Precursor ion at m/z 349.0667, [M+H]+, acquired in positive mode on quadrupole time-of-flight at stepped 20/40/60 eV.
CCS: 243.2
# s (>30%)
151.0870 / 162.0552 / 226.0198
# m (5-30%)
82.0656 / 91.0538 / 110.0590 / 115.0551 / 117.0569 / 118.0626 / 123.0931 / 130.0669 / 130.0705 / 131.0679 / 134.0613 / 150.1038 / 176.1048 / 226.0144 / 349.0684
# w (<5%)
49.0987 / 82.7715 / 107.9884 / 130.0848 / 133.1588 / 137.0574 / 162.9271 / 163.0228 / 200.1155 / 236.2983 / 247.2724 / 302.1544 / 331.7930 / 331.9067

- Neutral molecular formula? C13H14F2N2O5S
- Record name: 3-(4-{[3-(difluoromethoxy)azetidin-1-yl]sulfonyl}phenyl)-1,3-oxazolidin-2-one
- Proposed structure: O=C1OCCN1c1ccc(S(=O)(=O)N2CC(OC(F)F)C2)cc1
